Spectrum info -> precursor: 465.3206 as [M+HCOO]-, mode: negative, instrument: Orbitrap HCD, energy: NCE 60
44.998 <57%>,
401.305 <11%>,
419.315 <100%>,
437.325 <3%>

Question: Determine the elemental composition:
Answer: C26H44O4
Question: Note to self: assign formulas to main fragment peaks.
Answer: 419.315 C26H43O4-; 401.305 C26H41O3-; 44.998 CHO2-
Question: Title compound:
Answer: Obeticholic acid
Question: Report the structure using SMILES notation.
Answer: CCC1C(O)C2C3CCC(C(C)CCC(=O)O)C3(C)CCC2C2(C)CCC(O)CC12
